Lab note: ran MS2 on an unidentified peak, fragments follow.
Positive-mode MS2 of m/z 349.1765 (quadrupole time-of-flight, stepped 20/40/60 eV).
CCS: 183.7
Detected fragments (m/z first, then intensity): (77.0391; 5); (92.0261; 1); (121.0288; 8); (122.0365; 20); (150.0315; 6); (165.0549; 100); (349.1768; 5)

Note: [M+H]+ assumed; M = 349.1765 - 1.0073 = 348.1692 Da.
54 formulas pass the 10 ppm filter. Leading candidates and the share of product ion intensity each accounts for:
C11H24N8O3S 0.0 ppm, 100%
C18H24N2O5 +2.0 ppm, 100%
C12H25N6O4P +5.0 ppm, 100%
C16H21FN6O2 -5.1 ppm, 100%
C11H21FN8O4 +6.4 ppm, 100%
Parsimony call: C18H24N2O5 (+2.0 ppm, RDBE 8) beats C11H24N8O3S, which covers the fragments equally but needs more heteroatom kinds.
Interpreting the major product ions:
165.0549 C9H9O3+, loss of C9H16N2O2
150.0315 C8H6O3+, loss of C10H19N2O2
122.0365 C7H6O2+, loss of C11H19N2O3
121.0288 C7H5O2+, loss of C11H20N2O3
77.0391 C6H5+, loss of C12H20N2O5; phenyl
These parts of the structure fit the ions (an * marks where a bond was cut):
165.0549 *C(=O)c1cccc(OC)c1OC
Top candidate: 1-(2,3-dimethoxybenzoyl)-4-(oxolane-3-carbonyl)piperazine, C18H24N2O5, SMILES N1(C(=O)C2CCOC2)CCN(C(=O)c2cccc(OC)c2OC)CC1
